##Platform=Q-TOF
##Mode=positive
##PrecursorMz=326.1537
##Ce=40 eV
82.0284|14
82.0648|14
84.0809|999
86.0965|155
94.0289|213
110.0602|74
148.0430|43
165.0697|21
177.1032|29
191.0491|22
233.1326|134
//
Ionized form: [M+H]+
neutral_monoisotopic_mass: 325.1460
Main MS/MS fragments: 233.1326 C10H21N2O2S+; 148.0430 C5H10NO2S+; 110.0602 C6H8NO+; 94.0289 C5H4NO+; 86.0965 C5H12N+; 84.0809 C5H10N+
Give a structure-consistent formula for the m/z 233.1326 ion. C10H21N2O2S+
Assign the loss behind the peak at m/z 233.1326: C5H3NO
What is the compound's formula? C15H23N3O3S
Contained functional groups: amide, sulfonamide, piperidine
Give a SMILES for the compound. O=C(c1ccc[nH]1)N1CCCC(S(=O)(=O)NC2CCCC2)C1
Name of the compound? N-cyclopentyl-1-(1H-pyrrole-2-carbonyl)piperidine-3-sulfonamide
